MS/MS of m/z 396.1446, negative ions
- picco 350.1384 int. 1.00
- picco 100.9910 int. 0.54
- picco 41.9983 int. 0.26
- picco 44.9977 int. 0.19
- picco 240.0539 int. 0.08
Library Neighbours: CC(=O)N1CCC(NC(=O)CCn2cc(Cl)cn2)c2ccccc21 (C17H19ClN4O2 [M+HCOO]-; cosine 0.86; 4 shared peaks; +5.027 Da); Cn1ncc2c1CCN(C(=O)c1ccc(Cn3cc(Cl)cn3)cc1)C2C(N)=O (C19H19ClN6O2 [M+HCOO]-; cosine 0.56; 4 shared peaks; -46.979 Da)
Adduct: [M+HCOO]-
Formula: C16H22ClN5O2
Smiles: Cc1cc(CC(=O)NC2CC(Cn3cc(Cl)cn3)CC2O)n(C)n1
Instrument: Orbitrap ID-X, MSn scans merged into one pseudo-MS2
Collision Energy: merged NCE 15/20/40/60
